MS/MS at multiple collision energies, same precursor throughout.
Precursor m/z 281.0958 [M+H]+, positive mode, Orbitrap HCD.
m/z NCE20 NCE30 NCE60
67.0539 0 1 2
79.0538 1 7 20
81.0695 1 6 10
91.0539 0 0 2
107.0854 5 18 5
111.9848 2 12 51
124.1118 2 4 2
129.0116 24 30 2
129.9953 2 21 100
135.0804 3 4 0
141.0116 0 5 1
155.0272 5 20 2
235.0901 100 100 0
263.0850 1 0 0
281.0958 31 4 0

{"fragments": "235.0901 C12H15N2OS+; 155.0272 C6H7N2OS+; 129.0116 C4H5N2OS+; 111.9848 C4H2NOS+; 107.0854 C8H11+; 81.0695 C6H9+; 79.0538 C6H7+", "formula": "C13H16N2O3S", "smiles": "O=C(O)C1CC2CCCCC2N1C(=O)c1cscn1"}
